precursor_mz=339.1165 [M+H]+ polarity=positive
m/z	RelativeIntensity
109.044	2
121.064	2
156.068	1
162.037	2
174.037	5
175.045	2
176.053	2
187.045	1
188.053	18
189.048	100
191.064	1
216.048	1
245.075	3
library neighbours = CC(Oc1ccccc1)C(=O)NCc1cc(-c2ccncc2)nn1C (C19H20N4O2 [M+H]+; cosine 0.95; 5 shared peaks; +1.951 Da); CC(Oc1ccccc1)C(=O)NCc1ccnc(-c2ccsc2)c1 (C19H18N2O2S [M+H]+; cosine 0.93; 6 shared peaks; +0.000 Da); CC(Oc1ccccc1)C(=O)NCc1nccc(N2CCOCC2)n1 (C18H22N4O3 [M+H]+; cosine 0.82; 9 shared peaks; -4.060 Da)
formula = C19H18N2O2S
fragments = 245.075 C13H13N2OS+; 189.048 C10H9N2S+; 174.037 C10H8NS+
groups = amide, benzene ring, pyridine, thiophene
smiles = CC(Oc1ccccc1)C(=O)NCc1cncc(-c2cccs2)c1
instrument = Orbitrap ID-X
collision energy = 60% (normalized)
